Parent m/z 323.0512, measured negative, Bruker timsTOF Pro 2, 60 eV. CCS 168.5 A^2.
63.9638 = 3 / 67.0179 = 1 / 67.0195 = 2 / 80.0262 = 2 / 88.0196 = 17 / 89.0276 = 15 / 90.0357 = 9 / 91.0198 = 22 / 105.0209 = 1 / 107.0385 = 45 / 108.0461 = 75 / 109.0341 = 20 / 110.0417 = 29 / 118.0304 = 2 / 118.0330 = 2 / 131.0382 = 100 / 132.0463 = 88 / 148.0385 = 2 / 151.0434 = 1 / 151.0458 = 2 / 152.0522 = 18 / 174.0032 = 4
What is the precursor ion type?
[M-H]-
Formula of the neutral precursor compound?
C14H13FN2O4S
Parent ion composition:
C14H12FN2O4S-
Fragment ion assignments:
174.0032 C6H5FNO2S-; 152.0522 C8H7FNO-; 131.0382 C8H5NO-; 110.0417 C6H5FN-; 89.0276 C6H3N-; 88.0196 C6H2N-; 63.9638 O2S-
m/z 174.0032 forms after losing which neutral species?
C8H7NO2
Rings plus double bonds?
9
Present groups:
amide; phenol; aniline nitrogen; sulfonamide; benzene ring; aryl fluoride
SMILES:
CC(=O)Nc1cc(S(=O)(=O)Nc2cccc(O)c2)ccc1F
